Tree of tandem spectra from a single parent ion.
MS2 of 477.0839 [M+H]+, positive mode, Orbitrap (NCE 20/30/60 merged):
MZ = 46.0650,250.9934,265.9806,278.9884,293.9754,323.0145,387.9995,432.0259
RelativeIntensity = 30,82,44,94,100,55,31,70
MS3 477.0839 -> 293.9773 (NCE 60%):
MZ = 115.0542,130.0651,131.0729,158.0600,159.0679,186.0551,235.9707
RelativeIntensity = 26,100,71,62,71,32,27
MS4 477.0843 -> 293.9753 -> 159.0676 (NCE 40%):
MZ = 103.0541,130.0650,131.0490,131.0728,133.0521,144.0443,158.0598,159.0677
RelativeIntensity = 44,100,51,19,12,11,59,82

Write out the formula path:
C22H26BrN2O3S+ -(C10H17NS)-> C12H9BrNO3+
Formula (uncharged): C22H25BrN2O3S
What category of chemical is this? Indoles and derivatives / Indolecarboxylic acids and derivatives
Connectivity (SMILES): CCOC(=O)c1c(CSc2ccccc2)n(C)c2cc(Br)c(O)c(CN(C)C)c12
Compound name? Arbidol
